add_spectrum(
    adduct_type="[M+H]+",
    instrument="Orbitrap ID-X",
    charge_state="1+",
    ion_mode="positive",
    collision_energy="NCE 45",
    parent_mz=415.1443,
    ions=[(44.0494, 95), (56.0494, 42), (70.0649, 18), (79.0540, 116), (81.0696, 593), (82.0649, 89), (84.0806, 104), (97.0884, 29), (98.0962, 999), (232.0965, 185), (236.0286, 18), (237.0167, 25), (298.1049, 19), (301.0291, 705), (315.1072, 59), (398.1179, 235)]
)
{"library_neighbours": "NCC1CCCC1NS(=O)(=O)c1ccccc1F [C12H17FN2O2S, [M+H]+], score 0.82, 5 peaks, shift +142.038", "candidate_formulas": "C21H28Cl2O4 (+1.3 ppm), C19H30Cl2F2OS (+1.9 ppm), C17H20F6N2O3 (-1.9 ppm), C12H23F5N4O4S (+2.4 ppm), C16H28Cl2F4O3 (+4.5 ppm); 92 CHNOPSFCl formulas within 5 ppm", "formula": "C17H20F6N2O3", "precursor_ion": "C17H21F6N2O3+", "groups": "amide; secondary amine; benzene ring; piperidine; trifluoromethyl", "name": "flecainide", "smiles": "O=C(NCC1CCCCN1)c1cc(OCC(F)(F)F)ccc1OCC(F)(F)F"}
